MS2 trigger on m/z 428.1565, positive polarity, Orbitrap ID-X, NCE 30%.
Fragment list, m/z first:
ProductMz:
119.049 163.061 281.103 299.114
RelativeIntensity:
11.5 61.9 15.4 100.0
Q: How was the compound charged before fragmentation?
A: [M+H]+
Q: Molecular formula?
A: C20H21N5O6
Q: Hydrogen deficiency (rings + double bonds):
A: 13
Q: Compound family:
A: Carboxylic acids and derivatives / Amino acids, peptides, and analogues
Q: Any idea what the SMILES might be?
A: Nc1nc(=O)c2c(CCc3ccc(C(=O)NC(CCC(=O)O)C(=O)O)cc3)c[nH]c2[nH]1
